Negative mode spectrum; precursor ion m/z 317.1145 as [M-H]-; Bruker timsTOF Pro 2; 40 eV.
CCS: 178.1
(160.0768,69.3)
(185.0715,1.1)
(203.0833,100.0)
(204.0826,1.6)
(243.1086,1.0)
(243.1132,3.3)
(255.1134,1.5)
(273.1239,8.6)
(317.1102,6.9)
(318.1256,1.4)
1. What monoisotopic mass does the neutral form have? 318.1216
2. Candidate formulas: C8H20ClFN6O4 (-0.3 ppm), C16H18N2O5 (+0.6 ppm), C7H20F2N8S2 (-0.8 ppm), C11H24F2N2O2S2 (-9.3 ppm), C19H20ClFO (+9.8 ppm); 57 CHNOPSFCl formulas within 10 ppm
3. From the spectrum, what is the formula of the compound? C16H18N2O5
4. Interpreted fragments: 273.1239 C15H17N2O3-, 243.1132 C14H15N2O2-, 203.0833 C11H11N2O2-, 160.0768 C10H10NO-
5. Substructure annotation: carboxylic acid, amide, lactam, benzene ring
6. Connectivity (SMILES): O=C(NC1CCOC1C(=O)O)c1cccc(N2CCCC2=O)c1
